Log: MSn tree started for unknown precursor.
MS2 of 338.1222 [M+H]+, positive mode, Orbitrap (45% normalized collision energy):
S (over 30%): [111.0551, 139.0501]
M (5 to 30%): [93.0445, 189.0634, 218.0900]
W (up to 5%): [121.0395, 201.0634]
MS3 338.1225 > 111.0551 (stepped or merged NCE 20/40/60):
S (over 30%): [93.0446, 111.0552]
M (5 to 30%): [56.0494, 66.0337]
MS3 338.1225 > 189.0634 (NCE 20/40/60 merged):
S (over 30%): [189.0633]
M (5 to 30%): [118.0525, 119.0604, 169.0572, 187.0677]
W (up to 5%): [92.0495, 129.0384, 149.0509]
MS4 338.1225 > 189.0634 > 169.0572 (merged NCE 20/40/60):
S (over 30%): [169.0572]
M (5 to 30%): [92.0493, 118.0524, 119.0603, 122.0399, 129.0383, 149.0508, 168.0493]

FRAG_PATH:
C15H15F3N5O+ -(C7H7N3O)-> C8H8F3N2+ -(FH)-> C8H7F2N2+
{"formula": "C15H14F3N5O", "smiles": "Nc1cccnc1C(=O)N1CCC(c2nccc(C(F)(F)F)n2)C1"}
